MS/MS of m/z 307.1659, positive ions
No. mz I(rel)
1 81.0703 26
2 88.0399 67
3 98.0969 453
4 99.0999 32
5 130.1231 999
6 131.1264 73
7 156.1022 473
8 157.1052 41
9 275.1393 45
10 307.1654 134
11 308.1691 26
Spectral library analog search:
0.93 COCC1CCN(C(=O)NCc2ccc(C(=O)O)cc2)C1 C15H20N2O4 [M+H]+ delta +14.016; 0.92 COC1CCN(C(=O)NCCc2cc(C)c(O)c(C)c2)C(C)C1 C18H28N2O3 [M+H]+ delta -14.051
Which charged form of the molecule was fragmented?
[M+H]+
What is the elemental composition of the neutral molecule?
C16H22N2O4
Fragment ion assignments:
156.1022 C8H14NO2+; 130.1231 C7H16NO+; 98.0969 C6H12N+
Determine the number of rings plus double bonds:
7
Inferred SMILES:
COC1CCC(C)N(C(=O)NCc2cccc(C(=O)O)c2)C1
Instrument:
Bruker timsTOF Pro 2
Collision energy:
20 eV
Collision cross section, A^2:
167.8
